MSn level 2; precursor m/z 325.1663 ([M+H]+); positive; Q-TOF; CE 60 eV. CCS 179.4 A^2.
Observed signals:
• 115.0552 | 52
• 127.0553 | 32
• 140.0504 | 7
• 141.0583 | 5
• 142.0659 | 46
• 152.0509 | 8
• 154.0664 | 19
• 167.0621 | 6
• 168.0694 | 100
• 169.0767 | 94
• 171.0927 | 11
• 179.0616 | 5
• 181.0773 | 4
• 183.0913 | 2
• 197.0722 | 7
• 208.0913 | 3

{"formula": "C18H20N4O2", "smiles": "CN1CCC(N(C)C(=O)c2ccnc(-c3ccccc3)c2N)C1=O"}
